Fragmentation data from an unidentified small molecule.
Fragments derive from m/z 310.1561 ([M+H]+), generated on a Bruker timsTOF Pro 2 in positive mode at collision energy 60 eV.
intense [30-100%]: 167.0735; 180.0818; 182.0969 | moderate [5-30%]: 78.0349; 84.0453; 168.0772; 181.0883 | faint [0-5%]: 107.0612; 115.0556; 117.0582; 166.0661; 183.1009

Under [M+H]+, neutral M equals 310.1561 - 1.0073 = 309.1488 Da.
26 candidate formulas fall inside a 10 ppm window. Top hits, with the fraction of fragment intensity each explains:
C18H19N3O2 +3.5 ppm, 100%
C15H23N3O2S -7.4 ppm, 82%
C11H16FN9O +8.5 ppm, 100%
C23H19N -9.5 ppm, 88%
Rather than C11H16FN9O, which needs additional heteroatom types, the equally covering C18H19N3O2 is selected (+3.5 ppm, RDBE 11).
Reading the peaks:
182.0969 C13H12N+, loss of C5H8N2O2
180.0818 C13H10N+, loss of C5H10N2O2
167.0735 C12H9N+, loss of C6H11N2O2
84.0453 C4H6NO+, loss of C14H14N2O
78.0349 C5H4N+, loss of C13H16N2O2
Putative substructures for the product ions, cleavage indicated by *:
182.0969 *C(Cc1ccccc1)c1ccccn1
180.0818 *C(Cc1ccccc1)c1ccccn1
84.0453 *C1CCC(=O)N1
78.0349 *c1ccccn1
The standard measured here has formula C18H19N3O2 and structure O=C1CCC(C(=O)NC(Cc2ccccc2)c2ccccn2)N1.
